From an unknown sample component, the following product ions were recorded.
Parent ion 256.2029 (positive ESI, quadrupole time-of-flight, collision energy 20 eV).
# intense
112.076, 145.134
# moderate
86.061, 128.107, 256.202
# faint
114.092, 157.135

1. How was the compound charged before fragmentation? [M+H]+
2. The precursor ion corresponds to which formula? C13H26N3O2+
3. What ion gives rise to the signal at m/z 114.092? C6H12NO+
4. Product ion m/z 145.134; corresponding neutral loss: C6H9NO
5. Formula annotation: C13H25N3O2
6. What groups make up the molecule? lactam; secondary amine; morpholine
7. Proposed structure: CCN1CC(NC(C)CC2COCCN2)CC1=O
